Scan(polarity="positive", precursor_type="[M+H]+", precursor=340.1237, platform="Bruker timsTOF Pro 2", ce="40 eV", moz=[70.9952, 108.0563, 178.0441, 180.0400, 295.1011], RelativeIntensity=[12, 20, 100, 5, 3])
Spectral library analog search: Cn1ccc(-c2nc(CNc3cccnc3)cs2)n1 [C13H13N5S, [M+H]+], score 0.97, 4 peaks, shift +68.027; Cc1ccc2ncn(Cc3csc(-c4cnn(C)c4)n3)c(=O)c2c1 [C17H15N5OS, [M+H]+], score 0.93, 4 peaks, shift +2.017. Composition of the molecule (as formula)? C17H17N5OS. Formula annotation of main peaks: 295.1011 C16H15N4S+, 178.0441 C8H8N3S+. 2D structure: Cn1cc(-c2nc(CN3c4ccccc4CC3C(N)=O)cs2)cn1.
